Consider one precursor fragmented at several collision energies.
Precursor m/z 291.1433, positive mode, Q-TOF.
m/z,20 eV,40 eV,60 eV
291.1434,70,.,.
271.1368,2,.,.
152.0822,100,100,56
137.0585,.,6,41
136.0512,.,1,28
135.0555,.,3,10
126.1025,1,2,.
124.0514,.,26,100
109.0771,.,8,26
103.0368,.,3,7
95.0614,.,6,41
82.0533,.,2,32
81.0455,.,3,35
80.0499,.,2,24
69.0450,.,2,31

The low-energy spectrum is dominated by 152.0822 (C7H10N3O+), the high-energy spectrum by 124.0514 (C5H6N3O+).
- Which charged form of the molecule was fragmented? [M+H]+
- Which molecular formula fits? C12H17F3N4O
- Predicted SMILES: CCc1nn(C)cc1NC(=O)NCC1CC1C(F)(F)F
